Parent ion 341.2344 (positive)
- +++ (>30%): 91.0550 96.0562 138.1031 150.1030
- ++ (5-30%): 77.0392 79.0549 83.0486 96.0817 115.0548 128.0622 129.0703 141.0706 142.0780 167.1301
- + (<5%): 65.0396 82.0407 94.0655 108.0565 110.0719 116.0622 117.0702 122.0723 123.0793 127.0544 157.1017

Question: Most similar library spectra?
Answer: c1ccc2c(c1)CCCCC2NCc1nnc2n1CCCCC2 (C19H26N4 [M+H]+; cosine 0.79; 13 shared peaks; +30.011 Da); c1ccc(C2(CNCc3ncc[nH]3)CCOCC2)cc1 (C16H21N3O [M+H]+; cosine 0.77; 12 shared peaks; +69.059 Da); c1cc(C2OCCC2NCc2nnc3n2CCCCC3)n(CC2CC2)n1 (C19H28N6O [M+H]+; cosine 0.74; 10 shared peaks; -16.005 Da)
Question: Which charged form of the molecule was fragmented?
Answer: [M+H]+
Question: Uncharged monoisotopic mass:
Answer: 340.2263
Question: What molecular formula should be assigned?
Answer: C20H28N4O
Question: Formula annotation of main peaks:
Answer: 150.1030 C8H12N3+, 142.0780 C11H10+, 138.1031 C7H12N3+, 129.0703 C10H9+, 128.0622 C10H8+, 96.0562 C4H6N3+, 91.0550 C7H7+, 83.0486 C5H7O+
Question: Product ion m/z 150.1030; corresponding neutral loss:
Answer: C12H17NO
Question: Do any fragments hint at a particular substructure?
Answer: 91.0550 = benzyl/tropylium
Question: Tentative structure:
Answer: OCC1(C(NCc2nnc3n2CCCCC3)c2ccccc2)CCC1
Question: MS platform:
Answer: Bruker timsTOF Pro 2
Question: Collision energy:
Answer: 60 eV
Question: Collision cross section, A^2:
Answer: 185.4
